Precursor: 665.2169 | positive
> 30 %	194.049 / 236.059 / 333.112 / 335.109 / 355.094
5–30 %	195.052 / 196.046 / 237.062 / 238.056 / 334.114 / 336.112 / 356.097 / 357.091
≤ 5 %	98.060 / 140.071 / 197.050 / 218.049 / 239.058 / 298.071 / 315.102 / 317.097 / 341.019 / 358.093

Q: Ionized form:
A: [2M+H]+
Q: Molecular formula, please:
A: C16H17ClN4O2
Q: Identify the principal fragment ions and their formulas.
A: 333.112 C16H18ClN4O2+, 236.059 C11H11ClN3O+, 194.049 C9H9ClN3+, 140.071 C7H10NO2+, 98.060 C5H8NO+
Q: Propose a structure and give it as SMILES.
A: C(=O)(CC1CCCC(=O)N1)Nc1ccn(-c2ccccc2Cl)n1
Q: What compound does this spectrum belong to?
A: N-[1-(2-chlorophenyl)-1H-pyrazol-3-yl]-2-(6-oxopiperidin-2-yl)acetamide
Q: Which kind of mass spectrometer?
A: Bruker timsTOF Pro 2
Q: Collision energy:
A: 40 eV
Q: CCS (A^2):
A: 239.4
